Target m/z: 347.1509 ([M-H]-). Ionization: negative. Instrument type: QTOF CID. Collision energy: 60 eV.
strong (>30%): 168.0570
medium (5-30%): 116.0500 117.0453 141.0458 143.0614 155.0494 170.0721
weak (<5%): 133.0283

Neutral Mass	348.1586
Fragments	170.0721 C10H8N3-; 168.0570 C10H6N3-; 143.0614 C9H7N2-
Formula	C20H20N4O2
Smiles	C(=O)(C(OC)c1ccccc1)N1CCc2nc[nH]c2C1c1cccnc1
